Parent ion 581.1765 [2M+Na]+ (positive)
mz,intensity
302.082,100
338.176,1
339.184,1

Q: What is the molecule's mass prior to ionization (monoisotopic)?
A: 279.0929
Q: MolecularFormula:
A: C14H17NO3S
Q: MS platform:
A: Bruker timsTOF Pro 2
Q: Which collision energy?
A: 40 eV
Q: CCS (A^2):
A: 284.4
